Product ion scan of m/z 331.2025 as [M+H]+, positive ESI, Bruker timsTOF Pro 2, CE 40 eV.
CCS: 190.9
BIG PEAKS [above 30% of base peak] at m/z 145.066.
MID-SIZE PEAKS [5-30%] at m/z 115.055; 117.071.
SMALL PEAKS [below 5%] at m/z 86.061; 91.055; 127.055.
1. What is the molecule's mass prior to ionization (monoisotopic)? 330.1943
2. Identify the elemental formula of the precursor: C19H27N2O3+
3. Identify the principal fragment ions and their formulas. 145.066 C10H9O+, 117.071 C9H9+, 115.055 C9H7+
4. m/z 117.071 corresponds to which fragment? C9H9+
5. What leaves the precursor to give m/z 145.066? C9H18N2O2
6. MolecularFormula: C19H26N2O3
7. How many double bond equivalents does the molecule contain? 8
8. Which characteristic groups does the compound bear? amide, benzene ring, furan
9. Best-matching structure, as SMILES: CC(NC(=O)CCCNC(=O)C(C)(C)C)c1cc2ccccc2o1
